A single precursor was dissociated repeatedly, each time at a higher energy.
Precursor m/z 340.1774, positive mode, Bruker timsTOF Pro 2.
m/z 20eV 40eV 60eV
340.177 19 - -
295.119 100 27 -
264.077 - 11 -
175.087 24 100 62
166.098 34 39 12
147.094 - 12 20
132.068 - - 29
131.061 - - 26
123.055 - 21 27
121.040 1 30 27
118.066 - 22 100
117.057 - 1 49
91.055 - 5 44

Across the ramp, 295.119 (C16H15N4O2+) is the base peak at the low end and 118.066 (C8H8N+) at the high end.
Ion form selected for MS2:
[M+H]+
Main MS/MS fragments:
295.119 C16H15N4O2+; 264.077 C15H10N3O2+; 175.087 C10H11N2O+; 166.098 C8H12N3O+; 147.094 C9H11N2+; 132.068 C8H8N2+; 131.061 C8H7N2+; 123.055 C6H7N2O+
Q: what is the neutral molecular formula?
C18H21N5O2
Elucidated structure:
CN(C)C(=O)c1ccc(NC2CC(=O)N(C)C2c2cccnc2)nc1
Identified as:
N,N-dimethyl-6-{[(2S,3R)-1-methyl-5-oxo-2-(pyridin-3-yl)pyrrolidin-3-yl]amino}pyridine-3-carboxamide
